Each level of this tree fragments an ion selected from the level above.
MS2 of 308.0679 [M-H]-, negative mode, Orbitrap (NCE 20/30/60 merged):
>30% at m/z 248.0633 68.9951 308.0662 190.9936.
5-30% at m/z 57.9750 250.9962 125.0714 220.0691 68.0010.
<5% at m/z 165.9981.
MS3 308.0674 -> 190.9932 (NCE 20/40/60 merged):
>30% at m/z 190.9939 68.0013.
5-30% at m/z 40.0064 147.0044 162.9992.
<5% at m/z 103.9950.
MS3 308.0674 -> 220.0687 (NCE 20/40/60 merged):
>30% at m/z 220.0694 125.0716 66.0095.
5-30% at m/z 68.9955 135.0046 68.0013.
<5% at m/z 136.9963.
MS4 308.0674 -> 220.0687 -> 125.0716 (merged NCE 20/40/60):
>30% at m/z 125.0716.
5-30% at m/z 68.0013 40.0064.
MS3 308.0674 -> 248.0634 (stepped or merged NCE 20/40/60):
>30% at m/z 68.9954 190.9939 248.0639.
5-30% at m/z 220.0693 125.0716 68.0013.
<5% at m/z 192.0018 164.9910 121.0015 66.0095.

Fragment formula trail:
C11H13F3N3O2S- -(FH5O2S)-> C11H8F2N3-
C11H13F3N3O2S- -(C2H4S)-> C9H9F3N3O2-
1. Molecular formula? C11H14F3N3O2S
2. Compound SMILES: CC(C)(C)C(=O)NC1(C(F)(F)F)N=C2SCCN2C1=O
